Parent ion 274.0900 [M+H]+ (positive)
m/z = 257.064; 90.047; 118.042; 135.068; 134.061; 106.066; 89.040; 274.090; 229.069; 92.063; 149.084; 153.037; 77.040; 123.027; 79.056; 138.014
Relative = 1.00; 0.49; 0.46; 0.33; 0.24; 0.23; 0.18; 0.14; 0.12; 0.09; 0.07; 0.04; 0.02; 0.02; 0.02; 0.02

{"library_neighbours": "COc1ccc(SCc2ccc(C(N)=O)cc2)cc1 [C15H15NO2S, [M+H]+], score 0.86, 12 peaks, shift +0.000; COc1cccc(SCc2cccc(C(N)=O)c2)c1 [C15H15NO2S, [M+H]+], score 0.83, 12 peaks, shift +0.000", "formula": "C15H15NO2S", "smiles": "COc1cccc(SCc2ccc(C(N)=O)cc2)c1", "instrument": "Bruker timsTOF Pro 2", "collision_energy": "stepped 20/40/60 eV", "ccs": "156.7"}
